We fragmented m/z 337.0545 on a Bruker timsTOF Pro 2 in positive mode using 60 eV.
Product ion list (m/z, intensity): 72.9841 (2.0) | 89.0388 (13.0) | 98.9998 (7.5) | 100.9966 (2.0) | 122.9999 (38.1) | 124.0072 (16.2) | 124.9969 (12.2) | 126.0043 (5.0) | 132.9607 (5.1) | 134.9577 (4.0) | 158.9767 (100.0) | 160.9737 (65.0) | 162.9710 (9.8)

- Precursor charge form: [M+H]+
- Formulas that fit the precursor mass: C9H19ClFN2O4PS (-1.0 ppm), C13H18Cl2N2O2S (+1.8 ppm), C11H17ClN4O2S2 (-2.7 ppm); 118 CHNOPSFCl formulas within 10 ppm
- Formula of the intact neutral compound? C13H18Cl2N2O2S
- Fragment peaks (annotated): 158.9767 C7H5Cl2+; 124.0072 C7H5Cl+; 122.9999 C7H4Cl+
- Loss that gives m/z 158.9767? C6H14N2O2S
- Functional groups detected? tertiary amine; sulfonamide; benzene ring; pyrrolidine; aryl chloride
- Identify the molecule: 1-[(2,3-dichlorophenyl)methyl]-N-ethylpyrrolidine-3-sulfonamide
- Output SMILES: CCNS(=O)(=O)C1CCN(Cc2cccc(Cl)c2Cl)C1
